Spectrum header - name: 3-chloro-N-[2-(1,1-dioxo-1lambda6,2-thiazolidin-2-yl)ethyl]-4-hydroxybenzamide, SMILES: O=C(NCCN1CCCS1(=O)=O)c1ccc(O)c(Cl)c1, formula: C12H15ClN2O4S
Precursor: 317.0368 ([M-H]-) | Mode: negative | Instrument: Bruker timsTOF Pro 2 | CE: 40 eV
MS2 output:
strong (>30%): 126.9959 [C6H4ClO-] 166.0066 [C8H5ClNO-] 170.0012 [C7H5ClNO2-] 196.0174 [C9H7ClNO2-] 225.0437 [C10H10ClN2O2-]
medium (5-30%): 91.9816 [CH2NO2S-] 120.0123 [C3H6NO2S-] 151.9904 [C7H3ClNO-] 153.9823 [C7H3ClO2-] 182.0019 [C8H5ClNO2-]
weak (<5%): 125.9884
CCS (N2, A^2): 170.3
